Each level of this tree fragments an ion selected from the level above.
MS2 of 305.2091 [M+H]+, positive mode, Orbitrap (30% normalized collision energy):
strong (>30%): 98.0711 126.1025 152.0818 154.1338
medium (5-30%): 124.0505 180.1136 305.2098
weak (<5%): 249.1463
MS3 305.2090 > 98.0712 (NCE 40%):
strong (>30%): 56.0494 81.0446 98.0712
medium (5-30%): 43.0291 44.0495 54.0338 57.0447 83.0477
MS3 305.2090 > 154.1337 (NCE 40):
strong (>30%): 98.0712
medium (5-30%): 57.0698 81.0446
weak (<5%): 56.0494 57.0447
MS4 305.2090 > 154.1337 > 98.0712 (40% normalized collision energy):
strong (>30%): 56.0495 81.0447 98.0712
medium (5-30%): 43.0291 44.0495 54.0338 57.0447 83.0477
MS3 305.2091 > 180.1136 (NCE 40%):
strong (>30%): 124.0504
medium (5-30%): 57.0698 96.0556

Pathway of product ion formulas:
C15H25N6O+ -(C11H17N3O)-> C4H8N3+
C15H25N6O+ -(C7H9N3O)-> C8H16N3+ -(C4H8)-> C4H8N3+
C15H25N6O+ -(C6H11N3)-> C9H14N3O+
Question: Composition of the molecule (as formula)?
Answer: C15H24N6O
Question: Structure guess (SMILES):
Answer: c1(NC(=O)Nc2c(C)nn(C)c2C)cc(C)n(C(C)CC)n1
